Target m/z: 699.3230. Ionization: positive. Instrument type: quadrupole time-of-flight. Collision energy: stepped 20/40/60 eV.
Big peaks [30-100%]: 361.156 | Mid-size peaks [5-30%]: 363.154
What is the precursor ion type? [2M+Na]+
What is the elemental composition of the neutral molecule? C17H26N2O3S
Which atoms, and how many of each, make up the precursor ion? C34H52N4NaO6S2+
